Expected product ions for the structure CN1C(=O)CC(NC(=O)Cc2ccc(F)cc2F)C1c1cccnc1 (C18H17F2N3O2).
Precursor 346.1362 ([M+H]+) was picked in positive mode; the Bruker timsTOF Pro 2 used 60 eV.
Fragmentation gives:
**DOMINANT** 80.051; 91.056; 116.051; 117.058; 118.066; 127.036; 131.063; 132.069; 147.093; 175.088
**INTERMEDIATE** 92.051; 106.066; 119.065; 130.066; 145.077; 160.064
